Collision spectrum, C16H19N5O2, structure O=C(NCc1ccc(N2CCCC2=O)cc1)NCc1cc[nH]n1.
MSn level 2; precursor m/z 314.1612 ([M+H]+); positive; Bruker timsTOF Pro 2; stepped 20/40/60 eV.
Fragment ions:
69.0344; 2 (C4H5O+)
81.0455; 49 (C4H5N2+)
98.0719; 37 (C4H8N3+)
106.0656; 18 (C7H8N+)
118.0656; 3 (C8H8N+)
119.0734; 3 (C8H9N+)
131.0860; 6 (C10H11+)
146.0967; 2 (C10H12N+)
174.0918; 100 (C11H12NO+)
CCS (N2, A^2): 166.8
